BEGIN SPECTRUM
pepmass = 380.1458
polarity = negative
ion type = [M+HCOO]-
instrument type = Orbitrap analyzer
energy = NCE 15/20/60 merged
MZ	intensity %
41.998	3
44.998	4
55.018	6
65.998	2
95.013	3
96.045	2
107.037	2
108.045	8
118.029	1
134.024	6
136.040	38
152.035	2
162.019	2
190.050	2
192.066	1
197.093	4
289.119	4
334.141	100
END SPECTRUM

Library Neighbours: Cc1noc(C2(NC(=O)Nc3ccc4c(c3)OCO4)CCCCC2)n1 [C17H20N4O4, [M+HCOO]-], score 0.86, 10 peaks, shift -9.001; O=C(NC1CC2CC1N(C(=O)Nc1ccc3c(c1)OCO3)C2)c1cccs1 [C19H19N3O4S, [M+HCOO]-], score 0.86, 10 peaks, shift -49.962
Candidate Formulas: C16H21N3O5 (-1.6 ppm), C8H23ClFN7O4 (-2.4 ppm), C17H22FN3OS (+2.5 ppm), C22H19F2N (-2.9 ppm), C16H24ClF2NO2 (+3.7 ppm); 20 CHNOPSFCl formulas within 5 ppm
Formula: C16H21N3O5
Fragments: 334.141 C16H20N3O5-, 136.040 C7H6NO2-, 134.024 C7H4NO2-, 108.045 C6H6NO-, 55.018 C3H3O-
Neutral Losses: CH2O2 (formic acid from the adduct) to 334.141
Diagnostic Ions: 41.998 = cyanate
Smiles: C1(O)(C(N)=O)CCCN(C(C)C(=O)Nc2ccc3c(c2)OCO3)C1
